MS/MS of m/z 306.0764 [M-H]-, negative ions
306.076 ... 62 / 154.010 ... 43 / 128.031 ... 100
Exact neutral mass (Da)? 307.0842. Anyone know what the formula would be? C16H15F2NOS. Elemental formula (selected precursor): C16H14F2NOS-. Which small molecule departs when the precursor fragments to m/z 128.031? C10H10OS. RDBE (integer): 9. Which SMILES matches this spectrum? c1(F)cc(NC(=O)C2(c3cccs3)CCCC2)ccc1F. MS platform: Orbitrap ID-X. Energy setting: NCE 45.
